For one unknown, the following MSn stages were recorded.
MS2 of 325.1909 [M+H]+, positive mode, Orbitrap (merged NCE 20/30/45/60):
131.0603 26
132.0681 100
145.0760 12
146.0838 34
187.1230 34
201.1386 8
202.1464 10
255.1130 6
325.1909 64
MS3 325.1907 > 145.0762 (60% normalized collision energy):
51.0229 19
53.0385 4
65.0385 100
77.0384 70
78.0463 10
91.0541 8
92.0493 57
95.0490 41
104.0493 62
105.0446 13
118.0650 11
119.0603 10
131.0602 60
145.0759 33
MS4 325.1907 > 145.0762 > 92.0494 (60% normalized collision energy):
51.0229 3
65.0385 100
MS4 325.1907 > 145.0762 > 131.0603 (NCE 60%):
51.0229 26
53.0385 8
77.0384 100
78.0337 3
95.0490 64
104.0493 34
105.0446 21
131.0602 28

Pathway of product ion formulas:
C20H25N2O2+ -(C11H16O2)-> C9H9N2+ -(C3H3N)-> C6H6N+
C20H25N2O2+ -(C11H16O2)-> C9H9N2+ -(CH2)-> C8H7N2+
What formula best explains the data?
C20H24N2O2
Proposed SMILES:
CCC(C)Cn1c(COc2ccc(OC)cc2)nc2ccccc21
